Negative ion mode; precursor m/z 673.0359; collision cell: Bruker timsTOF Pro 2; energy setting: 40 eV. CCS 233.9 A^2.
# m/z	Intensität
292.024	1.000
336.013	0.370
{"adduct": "[2M-H]-", "formula": "C12H16ClNO4S2", "fragments": "336.013 C12H15ClNO4S2-; 292.024 C11H15ClNO2S2-", "smiles": "CCC1C(C(=O)O)CCN1S(=O)(=O)c1cc(C)c(Cl)s1"}
